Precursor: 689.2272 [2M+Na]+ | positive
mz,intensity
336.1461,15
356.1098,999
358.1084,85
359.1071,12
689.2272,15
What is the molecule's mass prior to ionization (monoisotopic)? 333.1199
Determine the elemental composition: C18H20FNO2S
Instrument: Bruker timsTOF Pro 2
Which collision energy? 20 eV
Collision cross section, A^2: 262.1
